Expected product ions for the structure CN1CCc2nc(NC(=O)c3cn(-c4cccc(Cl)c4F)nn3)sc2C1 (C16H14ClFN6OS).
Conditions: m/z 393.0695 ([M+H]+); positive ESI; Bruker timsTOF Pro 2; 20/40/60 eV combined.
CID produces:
127.0331 7
139.0331 14
145.0097 23
153.0125 27
156.0018 21
167.0277 10
168.0018 14
169.0092 10
186.0123 13
195.9969 13
217.0350 7
237.0236 16
238.0198 9
259.0581 9
261.0291 8
279.0162 24
280.0020 24
294.0271 11
322.0222 91
350.0283 100
CCS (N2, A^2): 201.8
